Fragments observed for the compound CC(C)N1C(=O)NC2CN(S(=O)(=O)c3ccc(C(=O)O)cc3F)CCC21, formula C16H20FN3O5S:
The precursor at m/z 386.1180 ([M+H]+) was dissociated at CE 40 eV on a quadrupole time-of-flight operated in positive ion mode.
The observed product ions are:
123.025		155
123.056		25
124.065		21
139.020		39
202.982		183
258.023		37
262.099		165
284.040		116
326.062		999
327.055		213
344.073		164
368.108		75
